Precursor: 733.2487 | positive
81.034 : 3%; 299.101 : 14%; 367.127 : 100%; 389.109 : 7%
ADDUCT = [2M+H]+
FORMULA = C18H17F3N2O3
PRECURSOR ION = C36H35F6N4O6+
FRAGMENTS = 299.101 C14H14F3N2O2+
RDBE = 10
SMILES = O=C(NC(c1ccccc1)C(F)(F)F)C1CC(=O)N(Cc2ccco2)C1
NAME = 1-[(furan-2-yl)methyl]-5-oxo-N-(2,2,2-trifluoro-1-phenylethyl)pyrrolidine-3-carboxamide
INSTRUMENT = Bruker timsTOF Pro 2
COLLISION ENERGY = 20 eV
CCS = 254.7
